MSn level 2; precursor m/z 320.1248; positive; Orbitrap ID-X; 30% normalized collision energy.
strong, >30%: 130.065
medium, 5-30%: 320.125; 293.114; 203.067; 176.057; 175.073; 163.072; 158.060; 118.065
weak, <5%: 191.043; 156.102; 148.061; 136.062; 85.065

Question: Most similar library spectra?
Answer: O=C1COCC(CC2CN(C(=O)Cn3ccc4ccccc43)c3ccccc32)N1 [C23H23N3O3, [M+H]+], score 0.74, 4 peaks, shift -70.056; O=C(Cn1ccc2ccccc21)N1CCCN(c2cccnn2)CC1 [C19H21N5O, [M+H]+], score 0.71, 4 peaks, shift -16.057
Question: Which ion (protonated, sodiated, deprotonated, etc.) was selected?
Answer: [M+H]+
Question: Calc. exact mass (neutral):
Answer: 319.1182
Question: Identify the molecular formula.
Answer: C16H13N7O
Question: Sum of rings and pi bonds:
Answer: 14
Question: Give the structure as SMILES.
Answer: O=C(Cn1ccc2ccccc21)Nc1cc(-n2cncn2)ncn1
